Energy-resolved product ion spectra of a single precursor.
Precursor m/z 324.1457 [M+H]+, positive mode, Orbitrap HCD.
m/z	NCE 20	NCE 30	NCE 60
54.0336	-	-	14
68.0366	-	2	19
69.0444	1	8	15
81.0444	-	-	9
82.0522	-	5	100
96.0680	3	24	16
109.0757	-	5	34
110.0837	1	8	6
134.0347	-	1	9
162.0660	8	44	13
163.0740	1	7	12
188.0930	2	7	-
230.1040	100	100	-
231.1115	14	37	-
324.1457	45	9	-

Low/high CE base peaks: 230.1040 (C11H12N5O+) / 82.0522 (C4H6N2+).
Question: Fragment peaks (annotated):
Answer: 231.1115 C13H15N2O2+, 230.1040 C11H12N5O+, 163.0740 C8H9N3O+, 162.0660 C8H8N3O+, 109.0757 C6H9N2+, 96.0680 C5H8N2+, 82.0522 C4H6N2+, 69.0444 C3H5N2+
Question: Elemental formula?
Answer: C17H17N5O2
Question: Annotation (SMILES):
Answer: C(CNc1oc(COc2ccccc2)nc1C#N)Cn1ccnc1
